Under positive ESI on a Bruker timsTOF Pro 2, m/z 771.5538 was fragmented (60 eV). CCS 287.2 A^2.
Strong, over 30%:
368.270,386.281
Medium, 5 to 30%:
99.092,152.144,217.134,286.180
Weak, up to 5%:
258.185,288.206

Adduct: [2M+H]+
Formula: C23H35N3O2
Fragments: 386.281 C23H36N3O2+, 368.270 C23H34N3O+, 286.180 C18H24NO2+
Smiles: CN1CCN(Cc2ccc(C(=O)N3CC(C)(C)OC4(CCCC4)C3)cc2)CC1
